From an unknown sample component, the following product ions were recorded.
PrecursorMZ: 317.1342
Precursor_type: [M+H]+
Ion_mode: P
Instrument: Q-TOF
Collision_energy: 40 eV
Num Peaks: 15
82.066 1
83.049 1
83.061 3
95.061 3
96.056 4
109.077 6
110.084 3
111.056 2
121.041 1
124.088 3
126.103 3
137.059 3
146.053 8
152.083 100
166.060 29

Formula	C12H15F3N6O
Smiles	FC(F)(F)Cn1ccc(NC(=O)Nc2c(C)nn(C)c2C)n1
Name	1-[1-(2,2,2-trifluoroethyl)-1H-pyrazol-3-yl]-3-(1,3,5-trimethyl-1H-pyrazol-4-yl)urea
